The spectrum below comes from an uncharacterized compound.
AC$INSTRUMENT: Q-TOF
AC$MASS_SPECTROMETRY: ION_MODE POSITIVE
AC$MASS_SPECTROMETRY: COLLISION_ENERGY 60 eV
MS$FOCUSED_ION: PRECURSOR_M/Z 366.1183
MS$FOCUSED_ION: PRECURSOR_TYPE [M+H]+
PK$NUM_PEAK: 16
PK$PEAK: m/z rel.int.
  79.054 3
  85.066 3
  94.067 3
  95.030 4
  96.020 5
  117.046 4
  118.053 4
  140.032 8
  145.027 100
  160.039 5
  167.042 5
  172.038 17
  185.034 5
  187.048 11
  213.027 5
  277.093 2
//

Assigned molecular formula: C16H14F3N5O2. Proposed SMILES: CC1(Cn2cc(-c3nc(-c4cccc(C(F)(F)F)c4)no3)nn2)COC1. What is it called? 5-{1-[(3-methyloxetan-3-yl)methyl]-1H-1,2,3-triazol-4-yl}-3-[3-(trifluoromethyl)phenyl]-1,2,4-oxadiazole.
